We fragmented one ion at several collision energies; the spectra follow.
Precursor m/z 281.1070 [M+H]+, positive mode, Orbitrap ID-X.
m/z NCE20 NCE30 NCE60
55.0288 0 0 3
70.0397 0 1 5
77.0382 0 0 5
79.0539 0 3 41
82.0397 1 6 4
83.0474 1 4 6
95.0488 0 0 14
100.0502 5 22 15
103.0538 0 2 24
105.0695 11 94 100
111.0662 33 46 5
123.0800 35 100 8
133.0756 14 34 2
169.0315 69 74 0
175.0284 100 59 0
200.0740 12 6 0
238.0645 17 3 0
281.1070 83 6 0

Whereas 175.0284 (C4H7N4O2S+) is the most intense fragment under gentle conditions, 105.0695 (C8H9+) prevails under harsh ones.
{"fragments": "200.0740 C9H14NO2S+; 175.0284 C4H7N4O2S+; 169.0315 C8H9O2S+; 111.0662 C4H7N4+; 105.0695 C8H9+; 103.0538 C8H7+", "formula": "C12H16N4O2S", "smiles": "Cc1ccc(S(=O)(=O)N(C)Cc2ncn[nH]2)c(C)c1"}
